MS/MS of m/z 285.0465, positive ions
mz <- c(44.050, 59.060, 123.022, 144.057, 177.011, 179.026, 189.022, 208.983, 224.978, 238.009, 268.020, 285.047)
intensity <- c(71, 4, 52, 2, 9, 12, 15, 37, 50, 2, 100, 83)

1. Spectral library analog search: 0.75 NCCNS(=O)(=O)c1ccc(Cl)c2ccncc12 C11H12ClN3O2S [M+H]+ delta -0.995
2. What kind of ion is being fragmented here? [M+H]+
3. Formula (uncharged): C12H13ClN2O2S
4. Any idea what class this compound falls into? Naphthalenes / Naphthalene sulfonic acids and derivatives
5. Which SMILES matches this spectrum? NCCNS(=O)(=O)c1cccc2c(Cl)cccc12
6. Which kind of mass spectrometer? Orbitrap ID-X
7. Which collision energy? NCE 20%
